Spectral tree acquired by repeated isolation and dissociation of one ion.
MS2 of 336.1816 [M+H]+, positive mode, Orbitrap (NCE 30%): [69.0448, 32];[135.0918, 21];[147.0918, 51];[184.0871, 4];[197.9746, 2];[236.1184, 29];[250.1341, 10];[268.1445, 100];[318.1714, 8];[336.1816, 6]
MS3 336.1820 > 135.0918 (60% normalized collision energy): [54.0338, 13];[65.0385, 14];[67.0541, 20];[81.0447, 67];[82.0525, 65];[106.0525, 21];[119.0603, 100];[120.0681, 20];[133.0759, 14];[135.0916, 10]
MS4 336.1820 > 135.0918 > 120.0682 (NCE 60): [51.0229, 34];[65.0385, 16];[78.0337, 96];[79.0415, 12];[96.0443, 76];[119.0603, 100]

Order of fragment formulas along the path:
C19H22N5O+ -(C11H11N3O)-> C8H11N2+ -(CH3)-> C7H8N2+
1. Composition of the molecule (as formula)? C19H21N5O
2. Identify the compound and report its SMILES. OC(c1ncc[nH]1)C1CCN(c2cnc(-c3ccccc3)cn2)CC1
